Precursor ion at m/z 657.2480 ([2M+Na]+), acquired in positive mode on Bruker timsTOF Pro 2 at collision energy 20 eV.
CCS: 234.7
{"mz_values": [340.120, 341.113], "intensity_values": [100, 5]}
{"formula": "C14H23NO5S"}
